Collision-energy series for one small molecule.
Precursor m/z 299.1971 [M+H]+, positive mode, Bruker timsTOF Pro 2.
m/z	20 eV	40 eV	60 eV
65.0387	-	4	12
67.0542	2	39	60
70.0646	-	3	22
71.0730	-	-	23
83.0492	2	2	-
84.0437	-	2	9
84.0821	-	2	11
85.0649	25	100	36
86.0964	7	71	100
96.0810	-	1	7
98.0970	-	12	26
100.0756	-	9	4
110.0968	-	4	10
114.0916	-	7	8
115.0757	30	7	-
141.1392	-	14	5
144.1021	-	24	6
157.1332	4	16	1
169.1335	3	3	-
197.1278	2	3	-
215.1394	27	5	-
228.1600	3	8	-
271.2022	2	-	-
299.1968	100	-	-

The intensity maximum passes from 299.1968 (C15H27N2O4+) at low energy to 86.0964 (C5H12N+) at high energy.
Fragments	215.1394 C10H19N2O3+; 157.1332 C8H17N2O+; 144.1021 C7H14NO2+; 141.1392 C8H17N2+; 115.0757 C6H11O2+; 110.0968 C7H12N+; 98.0970 C6H12N+; 86.0964 C5H12N+
Formula	C15H26N2O4
Smiles	CC1C(C)N(C(=O)COCC2CCCO2)C(C)C(=O)N1C
